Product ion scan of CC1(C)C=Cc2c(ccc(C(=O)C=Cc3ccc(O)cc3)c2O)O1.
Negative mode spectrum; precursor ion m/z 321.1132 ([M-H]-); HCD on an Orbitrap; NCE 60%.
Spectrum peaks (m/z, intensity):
119.0495   100 / 157.0651   9 / 201.0548   2
